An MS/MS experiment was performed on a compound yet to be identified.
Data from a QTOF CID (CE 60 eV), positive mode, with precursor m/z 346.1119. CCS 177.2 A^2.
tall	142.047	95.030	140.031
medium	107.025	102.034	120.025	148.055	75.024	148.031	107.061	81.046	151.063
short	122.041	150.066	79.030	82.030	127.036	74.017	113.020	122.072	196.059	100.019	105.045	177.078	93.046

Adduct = [M+H]+
Formula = C16H13F2N5O2
Smiles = Cc1noc2ncnc(NC3CCN(c4c(F)cccc4F)C3=O)c12
